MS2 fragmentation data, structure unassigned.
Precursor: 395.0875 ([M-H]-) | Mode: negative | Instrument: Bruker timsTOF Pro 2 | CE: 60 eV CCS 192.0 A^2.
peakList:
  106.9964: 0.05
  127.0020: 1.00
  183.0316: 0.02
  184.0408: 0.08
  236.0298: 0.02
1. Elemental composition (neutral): C21H17FN2O3S
2. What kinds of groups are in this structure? amide; thioether; benzene ring; furan; aryl fluoride
3. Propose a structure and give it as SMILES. Cc1noc(C)c1NC(=O)c1oc2ccccc2c1CSc1ccccc1F
